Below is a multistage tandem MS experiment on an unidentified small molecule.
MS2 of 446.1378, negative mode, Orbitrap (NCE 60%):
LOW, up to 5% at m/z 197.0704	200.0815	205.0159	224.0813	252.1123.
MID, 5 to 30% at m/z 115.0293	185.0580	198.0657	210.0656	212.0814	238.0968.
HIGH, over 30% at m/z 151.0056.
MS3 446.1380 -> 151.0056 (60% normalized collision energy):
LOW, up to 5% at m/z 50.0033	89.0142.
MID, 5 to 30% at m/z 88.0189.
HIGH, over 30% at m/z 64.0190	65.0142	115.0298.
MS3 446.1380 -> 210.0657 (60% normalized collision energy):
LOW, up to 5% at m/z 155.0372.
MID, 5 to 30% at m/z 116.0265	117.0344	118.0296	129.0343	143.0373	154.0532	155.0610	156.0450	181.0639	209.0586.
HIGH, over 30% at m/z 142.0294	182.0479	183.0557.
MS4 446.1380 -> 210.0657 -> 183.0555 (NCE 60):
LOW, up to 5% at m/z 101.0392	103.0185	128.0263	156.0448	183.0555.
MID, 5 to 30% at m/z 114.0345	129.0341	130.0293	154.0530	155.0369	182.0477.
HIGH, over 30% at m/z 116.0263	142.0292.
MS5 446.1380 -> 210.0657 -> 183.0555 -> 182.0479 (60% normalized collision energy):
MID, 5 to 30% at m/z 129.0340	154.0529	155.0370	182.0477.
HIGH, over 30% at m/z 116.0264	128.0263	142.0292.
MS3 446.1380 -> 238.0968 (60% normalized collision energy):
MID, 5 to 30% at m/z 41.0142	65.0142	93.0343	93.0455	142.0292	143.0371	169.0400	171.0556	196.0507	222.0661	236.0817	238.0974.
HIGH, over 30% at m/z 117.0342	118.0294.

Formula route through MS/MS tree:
C24H21ClN5O2- -(C14H20ClN4O)-> C10HNO-
C24H21ClN5O2- -(C12H13ClN2O)-> C12H8N3O- -(CHN)-> C11H7N2O- -(H)-> C11H6N2O-
C24H21ClN5O2- -(C10H9ClN2O)-> C14H12N3O-
Adduct: [M-H]-
Formula: C24H22ClN5O2
Smiles: COc1ccc(-c2cc(N3CCC(C(=O)Nc4cc(Cl)ccc4C#N)CC3)ncn2)cc1
